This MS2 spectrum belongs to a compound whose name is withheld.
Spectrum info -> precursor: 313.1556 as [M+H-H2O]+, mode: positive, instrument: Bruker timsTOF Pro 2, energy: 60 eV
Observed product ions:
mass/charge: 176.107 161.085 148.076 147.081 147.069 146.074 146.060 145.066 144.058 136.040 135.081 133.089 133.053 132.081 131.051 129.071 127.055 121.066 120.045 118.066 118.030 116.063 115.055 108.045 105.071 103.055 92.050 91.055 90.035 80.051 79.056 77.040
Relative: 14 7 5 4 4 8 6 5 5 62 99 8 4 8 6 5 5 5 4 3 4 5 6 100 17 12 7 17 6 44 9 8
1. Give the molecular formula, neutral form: C18H22N2O4
2. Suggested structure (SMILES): O=C(O)CCC1CCCCN1C(=O)CN1Cc2ccccc2C1=O
